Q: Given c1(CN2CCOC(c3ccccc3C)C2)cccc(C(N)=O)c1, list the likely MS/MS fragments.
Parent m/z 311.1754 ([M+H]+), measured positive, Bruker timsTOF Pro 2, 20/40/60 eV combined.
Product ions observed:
311.1758 (100%)[C19H23N2O2+] 134.0611 (87%)[C8H8NO+] 177.1153 (27%)[C11H15NO+] 106.0660 (27%)[C7H8N+] 294.1498 (12%)[C19H20NO2+] 146.0972 (11%)[C10H12N+] 79.0553 (9%)[C6H7+] 77.0396 (9%)[C6H5+] 276.1385 (4%)[C19H18NO+] 144.0816 (4%)[C10H10N+] 116.0502 (3%)[C8H6N+] 78.0368 (3%) 91.0552 (3%)[C7H7+] 131.0734 (2%)[C9H9N+] 92.0512 (2%)[C6H6N+]
Collision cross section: 179.9
